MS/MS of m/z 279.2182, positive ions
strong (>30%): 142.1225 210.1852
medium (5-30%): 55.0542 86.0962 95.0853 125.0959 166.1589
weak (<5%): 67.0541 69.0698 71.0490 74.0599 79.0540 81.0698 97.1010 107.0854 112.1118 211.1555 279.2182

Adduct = [M+H]+
Candidate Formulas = C15H26N4O (+0.9 ppm), C12H27FN4O2 (-3.2 ppm)
Formula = C15H26N4O
Smiles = CC(NC1CCOC2(CCC2)C1)C(C)(C)n1cncn1
Instrument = Orbitrap ID-X
Collision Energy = NCE 30
